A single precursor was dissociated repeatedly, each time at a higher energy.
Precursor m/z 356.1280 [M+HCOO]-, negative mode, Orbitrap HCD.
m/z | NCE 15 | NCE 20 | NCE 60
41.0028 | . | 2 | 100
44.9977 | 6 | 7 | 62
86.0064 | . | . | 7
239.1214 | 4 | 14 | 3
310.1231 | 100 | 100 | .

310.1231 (C14H20N3O3S-) dominates at low energy and 41.0028 (C2HO-) at high energy.
Question: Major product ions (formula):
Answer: 310.1231 C14H20N3O3S-; 41.0028 C2HO-
Question: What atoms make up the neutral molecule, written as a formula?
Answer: C14H21N3O3S
Question: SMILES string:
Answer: O=C(NCC1(N2CCOCC2)CCSCC1)c1ccno1
